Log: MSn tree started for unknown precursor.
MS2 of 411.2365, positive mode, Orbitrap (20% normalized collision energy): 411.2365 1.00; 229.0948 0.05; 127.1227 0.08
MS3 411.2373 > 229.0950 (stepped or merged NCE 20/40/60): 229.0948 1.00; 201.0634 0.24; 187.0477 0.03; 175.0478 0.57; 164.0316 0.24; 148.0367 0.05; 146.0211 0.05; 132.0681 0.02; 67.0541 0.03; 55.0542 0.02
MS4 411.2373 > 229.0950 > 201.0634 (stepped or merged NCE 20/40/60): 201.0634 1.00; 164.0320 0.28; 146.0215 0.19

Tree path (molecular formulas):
C21H30F3N4O+ -(C10H18N2O)-> C11H12F3N2+ -(C2H4)-> C9H8F3N2+
ADDUCT	[M+H]+
FORMULA	C21H29F3N4O
SMILES	CCN1CCN(CC#CCOC2CCN(c3cc(C(F)(F)F)ccn3)CC2)CC1
